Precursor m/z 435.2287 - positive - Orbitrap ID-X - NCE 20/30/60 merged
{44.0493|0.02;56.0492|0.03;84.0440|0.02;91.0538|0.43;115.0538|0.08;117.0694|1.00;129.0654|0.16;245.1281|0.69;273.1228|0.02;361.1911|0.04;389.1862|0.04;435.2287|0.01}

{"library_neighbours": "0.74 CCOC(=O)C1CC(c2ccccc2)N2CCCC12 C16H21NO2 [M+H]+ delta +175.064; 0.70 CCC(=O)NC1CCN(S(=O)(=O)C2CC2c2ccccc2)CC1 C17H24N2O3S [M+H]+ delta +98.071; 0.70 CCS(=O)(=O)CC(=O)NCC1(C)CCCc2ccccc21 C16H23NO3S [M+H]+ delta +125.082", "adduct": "[M+H-H2O]+", "formula": "C26H32N2O5", "diagnostic_ions": "91.0538 = benzyl/tropylium", "smiles": "O=C(O)CN(C(=O)C(C)NC(CCc1ccccc1)C(=O)OCC)C1Cc2ccccc2C1", "name": "Delapril"}
